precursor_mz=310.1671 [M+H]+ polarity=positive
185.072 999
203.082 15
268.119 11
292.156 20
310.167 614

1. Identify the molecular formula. C17H19N5O
2. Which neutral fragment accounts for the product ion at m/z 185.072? C6H11N3
3. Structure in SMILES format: CCCn1cc(NC(=O)c2cc(C)n(-c3ccccc3)n2)cn1
4. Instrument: Bruker timsTOF Pro 2
5. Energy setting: 20 eV
6. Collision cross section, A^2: 185.9
